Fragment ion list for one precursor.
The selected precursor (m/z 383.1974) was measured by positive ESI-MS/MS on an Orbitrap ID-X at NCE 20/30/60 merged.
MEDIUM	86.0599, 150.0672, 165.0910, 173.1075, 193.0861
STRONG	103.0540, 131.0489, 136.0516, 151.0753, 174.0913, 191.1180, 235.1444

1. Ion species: [M+H]+
2. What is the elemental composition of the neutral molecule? C22H26N2O4
3. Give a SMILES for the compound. COc1cccc(CCC(=O)N2CCNC(=O)CC2c2ccccc2)c1OC
